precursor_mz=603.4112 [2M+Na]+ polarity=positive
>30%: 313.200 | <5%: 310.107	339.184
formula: C16H26N4O
fragments: 313.200 C16H26N4NaO+
instrument: Bruker timsTOF Pro 2
collision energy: 20/40/60 eV combined
ccs: 249.7
